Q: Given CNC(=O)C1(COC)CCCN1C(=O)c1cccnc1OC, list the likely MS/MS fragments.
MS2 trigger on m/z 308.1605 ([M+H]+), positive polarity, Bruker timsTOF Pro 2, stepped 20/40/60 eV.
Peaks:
78.034 20 C5H4N+
80.049 6 C5H6N+
106.029 4 C6H4NO+
108.045 4 C6H6NO+
136.040 100 C7H6NO2+
249.124 39 C13H17N2O3+
276.135 14 C14H18N3O3+
277.118 4 C14H17N2O4+
Ion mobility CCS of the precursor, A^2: 166.4
